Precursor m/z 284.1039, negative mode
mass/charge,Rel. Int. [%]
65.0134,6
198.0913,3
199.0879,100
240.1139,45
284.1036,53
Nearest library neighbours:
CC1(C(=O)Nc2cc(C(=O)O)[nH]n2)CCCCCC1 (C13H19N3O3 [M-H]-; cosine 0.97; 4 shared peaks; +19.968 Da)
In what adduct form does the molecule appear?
[M-H]-
Top-ranked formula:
C15H15N3O3
SMILES:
CC1(C(=O)Nc2cc(C(=O)O)[nH]n2)CCc2ccccc21
Instrument:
Bruker timsTOF Pro 2
Energy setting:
20 eV
Collision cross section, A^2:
178.1
